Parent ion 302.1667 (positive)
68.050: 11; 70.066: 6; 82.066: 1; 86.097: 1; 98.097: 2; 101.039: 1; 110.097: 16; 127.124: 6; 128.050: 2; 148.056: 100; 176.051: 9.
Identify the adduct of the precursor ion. [M+H]+
Give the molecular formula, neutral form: C17H20FN3O
Rings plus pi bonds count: 9
Tentative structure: N(C(=O)Cc1c[nH]c2cc(F)ccc12)(C1CC1)C1CCNC1
MS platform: Bruker timsTOF Pro 2
Collision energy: 40 eV
Collision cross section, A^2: 171.9
